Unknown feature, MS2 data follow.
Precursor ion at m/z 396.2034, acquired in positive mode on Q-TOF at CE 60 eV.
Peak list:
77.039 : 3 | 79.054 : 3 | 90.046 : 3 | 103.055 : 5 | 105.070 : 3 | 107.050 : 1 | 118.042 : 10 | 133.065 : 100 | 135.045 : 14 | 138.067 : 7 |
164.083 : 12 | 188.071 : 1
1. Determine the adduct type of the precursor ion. [M+H]+
2. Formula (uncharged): C21H25N5O3
3. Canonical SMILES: CCOc1ccnc(N2CCN(Cc3ncc(-c4ccc(OC)cc4)o3)CC2)n1
